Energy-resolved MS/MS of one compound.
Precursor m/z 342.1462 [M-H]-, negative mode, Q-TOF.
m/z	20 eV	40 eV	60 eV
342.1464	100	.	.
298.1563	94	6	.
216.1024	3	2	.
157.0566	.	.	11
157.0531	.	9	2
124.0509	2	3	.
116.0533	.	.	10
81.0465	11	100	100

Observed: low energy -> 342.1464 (C18H20N3O4-) base peak; high energy -> 81.0465 (C4H5N2-) base peak.
Q: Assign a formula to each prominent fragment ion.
298.1563 C17H20N3O2-, 81.0465 C4H5N2-
Identify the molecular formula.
C18H21N3O4
SMILES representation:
c1(C(=O)O)cnn(C)c1C(=O)NCC1(c2ccccc2)CCCCO1
Name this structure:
1-methyl-5-{[(2-phenyloxan-2-yl)methyl]carbamoyl}-1H-pyrazole-4-carboxylic acid
